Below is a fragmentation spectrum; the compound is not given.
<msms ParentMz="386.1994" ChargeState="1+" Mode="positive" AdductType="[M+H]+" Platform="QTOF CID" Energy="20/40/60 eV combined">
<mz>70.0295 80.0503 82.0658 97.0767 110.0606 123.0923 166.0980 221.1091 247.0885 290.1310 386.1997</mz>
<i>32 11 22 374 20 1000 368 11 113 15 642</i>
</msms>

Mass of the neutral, [M+H]+ basis: 386.1994 - 1.0073 = 385.1921 Da
Elemental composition C20H24FN5O2 (+1.9 ppm, RDBE 11), picked from 57 formulas within 10 ppm.
Which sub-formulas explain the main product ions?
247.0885 C13H12FN2O2+, loss of C7H13N3
166.0980 C8H12N3O+, loss of C12H13FN2O
97.0767 C5H9N2+, loss of C15H16FN3O2
70.0295 C3H4NO+, loss of C17H21FN4O
Suggested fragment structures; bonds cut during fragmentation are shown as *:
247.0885 *C(=O)N1CCC(Oc2ccc(C#N)cc2F)CC1
166.0980 *C(=O)NC(C)c1cnn(C)c1C
97.0767 *c1cnn(C)c1C
70.0295 *C(=O)NC(*)C
Final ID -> CC(NC(=O)N1CCC(Oc2ccc(C#N)cc2F)CC1)c1cnn(C)c1C | C20H24FN5O2
Configuration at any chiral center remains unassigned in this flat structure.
